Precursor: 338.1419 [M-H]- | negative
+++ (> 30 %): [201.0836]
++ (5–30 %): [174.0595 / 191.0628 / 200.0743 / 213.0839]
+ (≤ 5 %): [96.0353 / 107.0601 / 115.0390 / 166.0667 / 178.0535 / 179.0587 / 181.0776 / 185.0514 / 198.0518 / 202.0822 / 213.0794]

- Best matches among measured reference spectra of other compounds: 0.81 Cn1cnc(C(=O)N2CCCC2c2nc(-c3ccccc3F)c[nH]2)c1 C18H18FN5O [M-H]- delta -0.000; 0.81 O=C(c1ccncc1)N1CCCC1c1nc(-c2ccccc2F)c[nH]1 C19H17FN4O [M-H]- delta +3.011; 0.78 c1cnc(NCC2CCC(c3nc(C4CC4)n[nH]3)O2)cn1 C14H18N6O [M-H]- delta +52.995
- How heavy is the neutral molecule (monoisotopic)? 339.1495
- Which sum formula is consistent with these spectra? C18H18FN5O
- Write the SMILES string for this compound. Cn1cc(C(=O)N2CCCC2c2nc(-c3ccccc3F)c[nH]2)cn1
- Instrument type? Bruker timsTOF Pro 2
- Which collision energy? 60 eV
- CCS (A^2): 201.0
